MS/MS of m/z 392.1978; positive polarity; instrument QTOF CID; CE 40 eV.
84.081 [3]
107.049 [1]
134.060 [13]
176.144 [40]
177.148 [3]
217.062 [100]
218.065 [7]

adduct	[M+H]+
formula	C23H25N3O3
precursor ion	C23H26N3O3+
diagnostic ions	84.081 = tetrahydropyridinium (piperidine type)
smiles	COc1ccc(-n2cc(O)c(C(=O)N3CCC(c4ccccc4C)CC3)n2)cc1
